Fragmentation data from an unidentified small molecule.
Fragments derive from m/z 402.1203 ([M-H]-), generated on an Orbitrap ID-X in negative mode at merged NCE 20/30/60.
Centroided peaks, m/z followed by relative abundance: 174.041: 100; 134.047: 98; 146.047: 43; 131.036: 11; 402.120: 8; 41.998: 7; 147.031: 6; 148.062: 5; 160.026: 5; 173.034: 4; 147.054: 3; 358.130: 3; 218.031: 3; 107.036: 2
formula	C21H17N5O4
rdbe	16
smiles	N(C(=O)OC(c1ccccc1)c1ccccc1)c1ncnc2c1ncn2CC(=O)O
